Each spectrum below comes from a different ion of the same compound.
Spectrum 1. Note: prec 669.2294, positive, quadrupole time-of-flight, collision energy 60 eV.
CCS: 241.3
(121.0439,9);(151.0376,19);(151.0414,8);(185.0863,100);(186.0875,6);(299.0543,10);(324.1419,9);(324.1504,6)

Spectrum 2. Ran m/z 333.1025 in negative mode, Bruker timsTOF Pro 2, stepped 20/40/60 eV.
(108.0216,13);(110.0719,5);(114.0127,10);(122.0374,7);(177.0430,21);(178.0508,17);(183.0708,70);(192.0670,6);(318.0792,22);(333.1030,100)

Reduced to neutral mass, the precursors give 334.1111 from 669.2294 as [2M+H]+; 334.1098 from 333.1025 as [M-H]-.
Q: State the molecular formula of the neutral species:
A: C15H18N4O3S
Q: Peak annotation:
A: from the [2M+H]+ precursor, 185.0863 C7H13N4S+
Q: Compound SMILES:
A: c1(C)nnc(N2CCN(C(=O)c3cccc(OC)c3O)CC2)s1
